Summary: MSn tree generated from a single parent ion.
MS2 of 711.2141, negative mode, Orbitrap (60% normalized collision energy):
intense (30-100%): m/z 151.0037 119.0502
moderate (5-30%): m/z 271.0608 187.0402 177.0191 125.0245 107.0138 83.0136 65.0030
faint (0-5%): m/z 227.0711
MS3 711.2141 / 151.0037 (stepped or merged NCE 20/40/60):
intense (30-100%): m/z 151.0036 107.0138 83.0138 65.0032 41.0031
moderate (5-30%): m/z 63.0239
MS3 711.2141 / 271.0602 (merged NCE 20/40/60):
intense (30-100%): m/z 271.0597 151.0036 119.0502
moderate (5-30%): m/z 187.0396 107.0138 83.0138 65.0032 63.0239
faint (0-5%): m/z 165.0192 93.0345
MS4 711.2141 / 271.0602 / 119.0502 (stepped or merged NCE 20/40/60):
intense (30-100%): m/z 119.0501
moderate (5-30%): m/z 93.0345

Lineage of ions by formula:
C32H39O18-, minus C25H36O14 gives C7H3O4-
C32H39O18-, minus C17H28O13 gives C15H11O5-, minus C7H4O4 gives C8H7O-
{"adduct": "[M-H]-", "formula": "C32H40O18", "smiles": "CC1OC(OC2C(Oc3cc(O)c4c(c3)OC(c3ccc(O)cc3)CC4=O)OC(COC3OCC(O)C(O)C3O)C(O)C2O)C(O)C(O)C1O", "name": "Theaflavanoside II"}
